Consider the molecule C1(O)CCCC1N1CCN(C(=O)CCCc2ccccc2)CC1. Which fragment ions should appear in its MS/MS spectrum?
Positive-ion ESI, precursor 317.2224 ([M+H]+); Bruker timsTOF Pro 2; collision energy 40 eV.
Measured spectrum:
mz_values: [85.077, 87.092, 91.055, 105.071, 110.097, 117.070, 119.086, 125.108, 128.063, 128.108, 129.070, 147.081, 153.139, 169.134, 171.150, 190.123, 216.139, 274.181]
intensity_values: [4, 19, 41, 3, 7, 3, 2, 2, 4, 9, 26, 27, 27, 4, 100, 10, 15, 4]
CCS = 175.3
